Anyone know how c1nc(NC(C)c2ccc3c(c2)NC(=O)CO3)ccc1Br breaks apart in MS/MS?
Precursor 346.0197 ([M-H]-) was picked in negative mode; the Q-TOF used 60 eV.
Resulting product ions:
146.0614 (100, C9H8NO-), 78.9185 (95, Br-), 144.0457 (91, C9H6NO-), 174.0565 (42, C10H8NO2-), 170.9545 (13), 119.0492 (13, C8H7O-), 116.0517 (2, C8H6N-), 102.0340 (2, C7H4N-)
CCS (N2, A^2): 180.1
